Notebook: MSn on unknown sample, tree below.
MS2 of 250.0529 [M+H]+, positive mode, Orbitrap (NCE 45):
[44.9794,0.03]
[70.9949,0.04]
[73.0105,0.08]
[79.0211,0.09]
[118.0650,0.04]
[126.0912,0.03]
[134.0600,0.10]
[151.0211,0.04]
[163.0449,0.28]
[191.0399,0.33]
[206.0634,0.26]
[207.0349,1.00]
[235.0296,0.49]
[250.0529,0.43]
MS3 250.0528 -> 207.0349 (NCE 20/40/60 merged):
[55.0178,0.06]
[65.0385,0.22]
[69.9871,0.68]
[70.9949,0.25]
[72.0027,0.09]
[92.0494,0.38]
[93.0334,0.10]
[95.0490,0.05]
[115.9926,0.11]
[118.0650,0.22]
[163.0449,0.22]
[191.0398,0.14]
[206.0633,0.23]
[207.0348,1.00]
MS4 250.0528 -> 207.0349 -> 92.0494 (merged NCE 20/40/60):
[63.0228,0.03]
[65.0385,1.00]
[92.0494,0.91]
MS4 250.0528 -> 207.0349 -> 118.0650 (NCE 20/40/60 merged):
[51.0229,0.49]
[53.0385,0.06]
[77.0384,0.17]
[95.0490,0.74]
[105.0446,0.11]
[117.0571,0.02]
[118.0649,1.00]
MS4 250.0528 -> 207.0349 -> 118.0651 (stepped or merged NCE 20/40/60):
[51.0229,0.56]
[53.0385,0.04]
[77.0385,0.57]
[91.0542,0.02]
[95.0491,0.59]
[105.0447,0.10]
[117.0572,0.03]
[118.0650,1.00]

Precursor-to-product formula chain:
C12H12NO3S+ -(C2H3O)-> C10H9NO2S+
1. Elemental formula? C12H11NO3S
2. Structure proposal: c1(-c2ccc(OC)cc2)nc(C)c(C(=O)O)s1
